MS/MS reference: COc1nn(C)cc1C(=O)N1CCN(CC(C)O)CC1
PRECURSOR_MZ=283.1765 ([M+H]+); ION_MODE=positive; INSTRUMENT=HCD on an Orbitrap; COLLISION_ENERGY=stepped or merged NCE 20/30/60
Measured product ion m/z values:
(44.049,2) <C2H6N+>
(71.060,15) <C3H7N2+>
(124.026,2) <C5H4N2O2+>
(127.122,27) <C7H15N2+>
(139.050,100) <C6H7N2O2+>
(283.177,18) <C13H23N4O3+>
